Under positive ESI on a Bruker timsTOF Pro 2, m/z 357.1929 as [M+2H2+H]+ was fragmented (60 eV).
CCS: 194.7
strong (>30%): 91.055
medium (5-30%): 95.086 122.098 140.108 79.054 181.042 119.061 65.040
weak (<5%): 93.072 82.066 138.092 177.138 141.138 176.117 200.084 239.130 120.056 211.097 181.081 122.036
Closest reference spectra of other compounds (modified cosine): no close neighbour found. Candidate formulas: C19H20N4O3 (+2.2 ppm), C17H17FN8 (-4.8 ppm), C17H30Cl2O3 (-8.2 ppm); 57 CHNOPSFCl formulas within 10 ppm. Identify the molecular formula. C19H20N4O3. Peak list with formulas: 122.098 C8H12N+, 91.055 C7H7+, 79.054 C6H7+. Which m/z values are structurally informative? 91.055 = benzyl/tropylium. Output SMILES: CC(C)n1ncc2cc(C(=O)NCC(C(=O)O)c3ccccc3)cnc21. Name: 2-phenyl-3-{[1-(propan-2-yl)-1H-pyrazolo[3,4-b]pyridin-5-yl]formamido}propanoic acid.
